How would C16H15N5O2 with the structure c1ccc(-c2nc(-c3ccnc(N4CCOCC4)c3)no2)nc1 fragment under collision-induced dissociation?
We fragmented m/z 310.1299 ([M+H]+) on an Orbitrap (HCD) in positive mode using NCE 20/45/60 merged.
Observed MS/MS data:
96.0443/19 124.0392/4 146.0713/8 162.0662/51 188.0820/2 206.0926/7 266.1037/29 310.1299/100
